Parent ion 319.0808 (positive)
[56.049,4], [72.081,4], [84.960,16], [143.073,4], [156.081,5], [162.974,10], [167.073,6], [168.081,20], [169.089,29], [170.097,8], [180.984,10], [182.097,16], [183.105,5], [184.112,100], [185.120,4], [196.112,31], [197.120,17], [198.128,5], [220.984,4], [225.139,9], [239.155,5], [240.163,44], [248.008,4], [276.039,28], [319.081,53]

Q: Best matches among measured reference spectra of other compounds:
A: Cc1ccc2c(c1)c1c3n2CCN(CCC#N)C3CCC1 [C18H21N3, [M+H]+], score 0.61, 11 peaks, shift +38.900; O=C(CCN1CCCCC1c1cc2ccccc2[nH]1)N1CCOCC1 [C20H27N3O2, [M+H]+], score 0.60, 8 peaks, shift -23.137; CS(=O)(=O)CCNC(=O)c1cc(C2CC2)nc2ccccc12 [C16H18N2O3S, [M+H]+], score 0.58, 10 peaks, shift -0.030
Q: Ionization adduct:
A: [M+H]+
Q: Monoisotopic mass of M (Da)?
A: 318.0732
Q: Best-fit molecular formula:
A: C16H19BrN2
Q: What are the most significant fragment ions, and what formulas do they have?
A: 276.039 C14H15BrN+; 240.163 C16H20N2+; 197.120 C14H15N+; 196.112 C14H14N+; 184.112 C13H14N+; 182.097 C13H12N+; 169.089 C12H11N+; 168.081 C12H10N+
Q: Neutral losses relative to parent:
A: Br (a bromine radical) to 240.163
Q: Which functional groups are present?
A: tertiary amine, benzene ring, indole, aryl bromide
Q: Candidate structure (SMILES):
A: CCN1CCn2c3c(c4cc(Br)ccc42)CCCC31
Q: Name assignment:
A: Antidepressant agent 1
Q: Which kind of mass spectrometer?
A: Orbitrap ID-X
Q: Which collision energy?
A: stepped or merged NCE 20/30/60
